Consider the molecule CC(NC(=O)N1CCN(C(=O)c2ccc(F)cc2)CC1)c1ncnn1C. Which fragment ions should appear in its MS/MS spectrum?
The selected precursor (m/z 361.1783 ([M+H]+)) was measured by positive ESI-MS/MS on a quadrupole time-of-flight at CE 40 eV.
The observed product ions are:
[95.030,0.02] "C6H4F+",[110.072,1.00],[123.025,0.42] "C7H4FO+",[153.078,0.26] "C6H9N4O+",[209.109,0.05] "C11H14FN2O+".
Collision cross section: 177.1
